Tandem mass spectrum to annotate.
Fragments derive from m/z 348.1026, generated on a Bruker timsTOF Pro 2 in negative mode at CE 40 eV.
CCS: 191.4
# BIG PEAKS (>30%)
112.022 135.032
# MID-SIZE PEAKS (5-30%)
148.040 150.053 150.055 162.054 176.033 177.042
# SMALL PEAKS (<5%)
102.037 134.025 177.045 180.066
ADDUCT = [M-H]-
FORMULA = C16H19N3O4S
SMILES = CCc1ncc(C(=O)NCc2ccc(OCC(N)=O)c(OC)c2)s1
NAME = N-{[4-(carbamoylmethoxy)-3-methoxyphenyl]methyl}-2-ethyl-1,3-thiazole-5-carboxamide
